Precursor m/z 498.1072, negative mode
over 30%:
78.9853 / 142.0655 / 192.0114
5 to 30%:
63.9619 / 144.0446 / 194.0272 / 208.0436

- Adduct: [M+Cl]-
- Based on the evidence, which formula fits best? C22H23F2N3O4S
- Fragment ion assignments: 208.0436 C10H10NO2S-; 78.9853 CH3O2S-; 63.9619 O2S-
- Compound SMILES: CCN(CC)C(=O)Cn1cc(S(=O)(=O)CC(=O)Nc2ccc(F)cc2F)c2ccccc21
- Instrument: Orbitrap ID-X
- Collision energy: NCE 60
